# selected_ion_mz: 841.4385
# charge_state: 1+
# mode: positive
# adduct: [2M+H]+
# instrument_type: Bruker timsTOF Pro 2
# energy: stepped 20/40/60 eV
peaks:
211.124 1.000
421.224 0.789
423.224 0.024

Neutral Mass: 420.2161
Formula: C24H28N4O3
Fragments: 421.224 C24H29N4O3+, 211.124 C14H15N2+
Groups: amide; imide; benzene ring; pyrazole
Smiles: O=C1C2CCCCC2C(=O)N1CC(=O)NC1CCCc2c1cnn2Cc1ccccc1
